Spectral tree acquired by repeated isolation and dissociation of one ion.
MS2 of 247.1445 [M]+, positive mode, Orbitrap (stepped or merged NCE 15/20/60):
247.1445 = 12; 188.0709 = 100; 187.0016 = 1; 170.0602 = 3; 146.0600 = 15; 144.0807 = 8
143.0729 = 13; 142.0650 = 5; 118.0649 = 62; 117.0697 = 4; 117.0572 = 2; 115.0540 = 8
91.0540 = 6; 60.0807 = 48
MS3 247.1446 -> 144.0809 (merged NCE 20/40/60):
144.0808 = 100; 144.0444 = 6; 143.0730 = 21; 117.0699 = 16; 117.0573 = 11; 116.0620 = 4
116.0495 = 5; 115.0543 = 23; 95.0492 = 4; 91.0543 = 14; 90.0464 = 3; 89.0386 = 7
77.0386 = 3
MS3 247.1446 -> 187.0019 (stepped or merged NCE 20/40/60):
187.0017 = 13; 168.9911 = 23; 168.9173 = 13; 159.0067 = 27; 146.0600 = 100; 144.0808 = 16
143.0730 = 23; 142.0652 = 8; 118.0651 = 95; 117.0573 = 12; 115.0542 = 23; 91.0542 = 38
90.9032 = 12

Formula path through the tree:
C14H19N2O2+ -(C4H9NO2)-> C10H10N+
{"formula": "C14H19N2O2+", "smiles": "O=C(O)C(Cc1c[nH]c2ccccc12)[N+](C)(C)C", "name": "Hypaphorine", "main_family": "Fabaceae"}
